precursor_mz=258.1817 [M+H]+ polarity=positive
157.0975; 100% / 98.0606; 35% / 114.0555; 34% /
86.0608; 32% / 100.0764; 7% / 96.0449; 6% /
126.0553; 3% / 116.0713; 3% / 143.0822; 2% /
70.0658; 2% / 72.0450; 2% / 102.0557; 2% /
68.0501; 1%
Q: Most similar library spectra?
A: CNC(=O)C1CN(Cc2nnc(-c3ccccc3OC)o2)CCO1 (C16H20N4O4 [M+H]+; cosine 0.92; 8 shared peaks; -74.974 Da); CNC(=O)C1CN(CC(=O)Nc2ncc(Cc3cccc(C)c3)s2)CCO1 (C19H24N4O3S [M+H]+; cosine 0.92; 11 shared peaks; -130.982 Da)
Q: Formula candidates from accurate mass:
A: C12H23N3O3 (+1.9 ppm), C10H20FN7 (-7.8 ppm), C12H23F4N (-8.7 ppm)
Q: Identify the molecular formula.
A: C12H23N3O3
Q: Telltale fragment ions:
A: 100.0764 = methylene-morpholinium
Q: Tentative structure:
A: CNC(=O)C1CN(CC(=O)NC(C)(C)C)CCO1
Q: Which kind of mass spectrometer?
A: Bruker timsTOF Pro 2
Q: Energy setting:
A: 40 eV
Q: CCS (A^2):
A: 165.2
